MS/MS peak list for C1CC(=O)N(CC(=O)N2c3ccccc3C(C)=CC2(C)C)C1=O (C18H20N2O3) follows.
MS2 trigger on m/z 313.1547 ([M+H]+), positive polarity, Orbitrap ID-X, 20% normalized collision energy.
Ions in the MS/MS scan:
Peak m/z	Relative intensity	Ion
84.0441	0.08	C4H6NO+
100.0390	0.04	C4H6NO2+
112.0391	1.00	C5H6NO2+
130.0497	0.20
140.0340	0.61	C6H6NO3+
158.0963	0.22	C11H12N+
174.1277	0.80	C12H16N+
255.1127	0.21	C15H15N2O2+
257.0920	0.02	C14H13N2O3+
295.1443	0.54	C18H19N2O2+
313.1542	0.35	C18H21N2O3+
